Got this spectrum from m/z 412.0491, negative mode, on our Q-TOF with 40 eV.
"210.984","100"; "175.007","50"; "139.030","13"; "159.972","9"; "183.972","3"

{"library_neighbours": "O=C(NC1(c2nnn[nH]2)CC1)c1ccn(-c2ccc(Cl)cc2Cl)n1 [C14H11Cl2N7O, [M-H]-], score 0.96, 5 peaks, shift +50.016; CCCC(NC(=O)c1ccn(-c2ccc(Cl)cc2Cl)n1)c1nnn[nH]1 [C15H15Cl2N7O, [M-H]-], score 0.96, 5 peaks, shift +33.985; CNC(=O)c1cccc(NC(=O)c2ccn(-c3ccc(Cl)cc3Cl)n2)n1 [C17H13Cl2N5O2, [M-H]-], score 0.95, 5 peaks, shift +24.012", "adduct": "[M-H]-", "neutral_mass": "413.0559", "candidate_formulas": "C14H16N5O6PS (+1.2 ppm), C18H13Cl2N7O (+1.2 ppm), C13H19Cl2FN5O3P (-5.5 ppm), C15H13ClFN5O6 (+6.1 ppm), C10H18F2NO12P (+7.0 ppm); 233 CHNOPSFCl formulas within 10 ppm", "formula": "C18H13Cl2N7O", "smiles": "O=C(NC(c1ccccc1)c1nn[nH]n1)c1ccn(-c2ccc(Cl)cc2Cl)n1"}
